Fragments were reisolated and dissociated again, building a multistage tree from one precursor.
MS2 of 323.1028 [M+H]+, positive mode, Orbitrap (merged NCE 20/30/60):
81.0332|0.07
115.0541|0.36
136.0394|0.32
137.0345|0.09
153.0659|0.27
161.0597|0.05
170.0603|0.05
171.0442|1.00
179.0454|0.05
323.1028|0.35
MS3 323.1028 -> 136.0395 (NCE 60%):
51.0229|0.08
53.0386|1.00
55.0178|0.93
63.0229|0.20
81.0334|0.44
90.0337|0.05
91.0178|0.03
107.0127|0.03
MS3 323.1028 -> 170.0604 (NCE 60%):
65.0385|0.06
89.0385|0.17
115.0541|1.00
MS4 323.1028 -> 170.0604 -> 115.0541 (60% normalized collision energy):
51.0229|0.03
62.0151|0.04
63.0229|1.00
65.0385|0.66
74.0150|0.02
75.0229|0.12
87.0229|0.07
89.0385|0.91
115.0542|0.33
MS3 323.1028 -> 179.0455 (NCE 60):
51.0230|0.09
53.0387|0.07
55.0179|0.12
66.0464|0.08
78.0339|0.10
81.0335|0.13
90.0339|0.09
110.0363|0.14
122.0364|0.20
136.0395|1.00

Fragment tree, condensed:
C18H15N2O4+ -(C11H9NO2)-> C7H6NO2+
C18H15N2O4+ -(C7H7NO3)-> C11H8NO+ -(C2HNO)-> C9H7+
C18H15N2O4+ -(C10H8O)-> C8H7N2O3+
What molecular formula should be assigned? C18H14N2O4
State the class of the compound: Benzenoids > Naphthalenes > Naphthalenecarboxylic acids and derivatives
What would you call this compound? Dynasore
Give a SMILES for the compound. O=C(NN=Cc1ccc(O)c(O)c1)c1cc2ccccc2cc1O
